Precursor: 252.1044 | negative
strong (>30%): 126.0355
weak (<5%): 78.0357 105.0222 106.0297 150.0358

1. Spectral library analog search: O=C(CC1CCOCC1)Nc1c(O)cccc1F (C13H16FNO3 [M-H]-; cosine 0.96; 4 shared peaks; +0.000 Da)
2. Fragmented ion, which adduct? [M-H]-
3. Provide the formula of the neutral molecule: C13H16FNO3
4. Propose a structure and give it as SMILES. c1ccc(O)c(NC(=O)CC2(O)CCCC2)c1F
5. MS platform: Bruker timsTOF Pro 2
6. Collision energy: 40 eV
7. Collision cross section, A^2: 155.1
